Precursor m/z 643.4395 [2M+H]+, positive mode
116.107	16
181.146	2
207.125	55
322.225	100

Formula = C16H27N5O2
Fragments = 322.225 C16H28N5O2+; 207.125 C10H15N4O+; 116.107 C6H14NO+
Rdbe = 6
Smiles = CC(C)c1nnc2n1CC(NC(=O)N1CCCC1CCO)CC2
Name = 2-(2-hydroxyethyl)-N-[3-(propan-2-yl)-5H,6H,7H,8H-[1,2,4]triazolo[4,3-a]pyridin-6-yl]pyrrolidine-1-carboxamide
Instrument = Bruker timsTOF Pro 2
Collision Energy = 40 eV
Ccs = 258.1
